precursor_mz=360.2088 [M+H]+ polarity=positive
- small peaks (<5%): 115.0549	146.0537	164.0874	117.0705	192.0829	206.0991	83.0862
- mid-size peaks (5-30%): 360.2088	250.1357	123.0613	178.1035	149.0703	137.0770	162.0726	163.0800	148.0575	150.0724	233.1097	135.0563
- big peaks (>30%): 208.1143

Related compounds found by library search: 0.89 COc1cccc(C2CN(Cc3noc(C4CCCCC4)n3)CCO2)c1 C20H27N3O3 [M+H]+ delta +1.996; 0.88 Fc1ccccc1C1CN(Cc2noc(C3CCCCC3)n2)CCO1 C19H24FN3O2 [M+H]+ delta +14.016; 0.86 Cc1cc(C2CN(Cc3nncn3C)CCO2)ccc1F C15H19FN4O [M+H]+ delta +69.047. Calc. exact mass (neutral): 359.2009. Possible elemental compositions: C20H26FN3O2 (+1.7 ppm), C12H25N9O4 (-4.0 ppm), C14H28F3N3O4 (-4.6 ppm), C12H31ClFN7S (-5.3 ppm), C12H27F2N5O5 (+9.7 ppm); 43 CHNOPSFCl formulas within 10 ppm. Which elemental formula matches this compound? C20H26FN3O2. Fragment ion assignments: 250.1357 C13H17FN3O+; 208.1143 C12H15FNO+; 123.0613 C8H8F+. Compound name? 4-[(5-cyclohexyl-1,2,4-oxadiazol-3-yl)methyl]-2-(4-fluoro-3-methylphenyl)morpholine. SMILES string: Cc1cc(C2CN(Cc3noc(C4CCCCC4)n3)CCO2)ccc1F. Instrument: Bruker timsTOF Pro 2. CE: stepped 20/40/60 eV. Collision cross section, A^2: 197.4.
